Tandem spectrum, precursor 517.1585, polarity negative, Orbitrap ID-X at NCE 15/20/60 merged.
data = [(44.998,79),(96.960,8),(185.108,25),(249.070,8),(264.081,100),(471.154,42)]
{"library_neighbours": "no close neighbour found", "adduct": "[M+HCOO]-", "formula": "C23H28N4O3S2", "fragments": "471.154 C23H27N4O3S2-, 264.081 C12H14N3O2S-, 96.960 HO4S-", "smiles": "Cc1ccc(-n2nc(C)c(S(=O)(=O)N3CCC(C(=O)NCc4cccs4)CC3)c2C)cc1"}
